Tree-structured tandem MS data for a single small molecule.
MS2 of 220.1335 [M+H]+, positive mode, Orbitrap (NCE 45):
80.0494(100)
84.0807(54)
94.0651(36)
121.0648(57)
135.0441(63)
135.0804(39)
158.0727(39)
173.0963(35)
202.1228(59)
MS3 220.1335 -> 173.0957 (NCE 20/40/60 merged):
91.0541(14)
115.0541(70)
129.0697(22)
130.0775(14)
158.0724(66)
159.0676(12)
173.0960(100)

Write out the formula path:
C13H18NO2+ -(CH5NO)-> C12H13O+
- Best-fit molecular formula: C13H17NO2
- Please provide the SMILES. COc1ccc(C(=O)C2CCNCC2)cc1
